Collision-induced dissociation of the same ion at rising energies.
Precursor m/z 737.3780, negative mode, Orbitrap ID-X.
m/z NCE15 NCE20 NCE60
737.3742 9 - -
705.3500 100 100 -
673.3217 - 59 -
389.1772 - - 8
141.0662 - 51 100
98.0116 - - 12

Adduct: [M-H]-
Formula: C40H50N8O6
Smiles: O(C)C(=O)NC(C(=O)N1CCCC1c1ncc(-c2ccc(-c3ccc(-c4cnc(C5CCCN5C(=O)C(NC(=O)OC)C(C)C)[nH]4)cc3)cc2)[nH]1)C(C)C
Name: Daclatasvir
